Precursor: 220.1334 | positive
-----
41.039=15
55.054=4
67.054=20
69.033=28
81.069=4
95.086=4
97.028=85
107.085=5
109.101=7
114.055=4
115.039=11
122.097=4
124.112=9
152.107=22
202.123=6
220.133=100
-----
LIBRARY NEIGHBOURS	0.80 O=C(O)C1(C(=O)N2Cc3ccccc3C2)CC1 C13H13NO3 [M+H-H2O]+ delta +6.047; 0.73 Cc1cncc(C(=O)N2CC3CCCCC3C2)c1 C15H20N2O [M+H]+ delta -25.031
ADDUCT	[M+H-H2O]+
NEUTRAL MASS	237.1365
CANDIDATE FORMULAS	C13H19NO3 (+0.8 ppm), C11H21F2NS (+1.7 ppm), C6H19N7OS (-2.1 ppm), C10H20FNO4 (-4.0 ppm), C8H20ClN5O (+4.4 ppm)
FORMULA	C13H19NO3
FRAGMENTS	152.107 C9H14NO+, 97.028 C5H5O2+, 69.033 C4H5O+
SMILES	O=C(O)C1(C(=O)N2CC3CCCCC3C2)CC1
INSTRUMENT	Orbitrap ID-X
COLLISION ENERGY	NCE 20/30/60 merged
